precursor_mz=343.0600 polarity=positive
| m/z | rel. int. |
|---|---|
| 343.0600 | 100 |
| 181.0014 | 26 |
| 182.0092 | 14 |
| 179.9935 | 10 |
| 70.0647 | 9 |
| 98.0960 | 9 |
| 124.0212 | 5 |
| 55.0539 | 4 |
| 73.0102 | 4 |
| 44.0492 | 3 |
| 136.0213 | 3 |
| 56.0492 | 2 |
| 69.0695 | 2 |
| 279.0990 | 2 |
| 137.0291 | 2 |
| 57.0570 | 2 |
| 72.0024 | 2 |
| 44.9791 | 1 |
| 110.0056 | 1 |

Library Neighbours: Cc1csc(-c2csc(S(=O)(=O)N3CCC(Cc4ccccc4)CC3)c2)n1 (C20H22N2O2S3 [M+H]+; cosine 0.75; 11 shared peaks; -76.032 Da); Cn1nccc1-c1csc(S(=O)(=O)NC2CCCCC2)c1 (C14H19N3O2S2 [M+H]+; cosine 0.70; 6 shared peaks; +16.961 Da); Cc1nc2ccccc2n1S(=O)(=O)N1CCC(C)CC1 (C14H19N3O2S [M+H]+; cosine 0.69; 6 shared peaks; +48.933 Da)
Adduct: [M+H]+
Formula: C14H18N2O2S3
Smiles: C1CCCCCN1S(=O)(=O)c1cc(-c2nc(C)cs2)cs1
Name: 1-{[4-(4-METHYL-1,3-THIAZOL-2-YL)THIOPHEN-2-YL]SULFONYL}AZEPANE
Instrument: Orbitrap ID-X
Collision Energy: NCE 20/60 merged
